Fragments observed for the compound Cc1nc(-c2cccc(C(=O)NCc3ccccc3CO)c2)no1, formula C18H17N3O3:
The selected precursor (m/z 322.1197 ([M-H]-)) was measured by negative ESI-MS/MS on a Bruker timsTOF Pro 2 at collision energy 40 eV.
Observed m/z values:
**tall [30-100%]** 83.025	116.039	117.046	160.052	250.100	262.099	280.109
**medium [5-30%]** 102.035	134.060	142.041	144.045	244.090	278.092
**short [0-5%]** 91.055	104.050	119.048	145.041	217.077	233.072	260.081
